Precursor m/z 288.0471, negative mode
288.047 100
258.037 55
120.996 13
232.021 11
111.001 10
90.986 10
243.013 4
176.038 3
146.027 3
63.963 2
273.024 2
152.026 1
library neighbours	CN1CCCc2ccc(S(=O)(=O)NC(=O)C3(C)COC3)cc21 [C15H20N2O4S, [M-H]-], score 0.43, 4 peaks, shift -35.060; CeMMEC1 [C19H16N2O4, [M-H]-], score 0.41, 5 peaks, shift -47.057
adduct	[M-H]-
candidate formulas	C11H8FN7S (-0.7 ppm), C12H16ClNO3S (+1.5 ppm), C7H11ClF3N5O2 (-3.3 ppm); 46 CHNOPSFCl formulas within 10 ppm
formula	C12H16ClNO3S
precursor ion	C12H15ClNO3S-
fragments	258.037 C11H13ClNO2S-; 232.021 C9H11ClNO2S-; 120.996 C3H5O3S-
smiles	CC(C)(NS(=O)(=O)C1COC1)c1ccc(Cl)cc1
name	N-[2-(4-chlorophenyl)propan-2-yl]oxetane-3-sulfonamide
instrument	Bruker timsTOF Pro 2
collision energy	stepped 20/40/60 eV
ccs	163.4
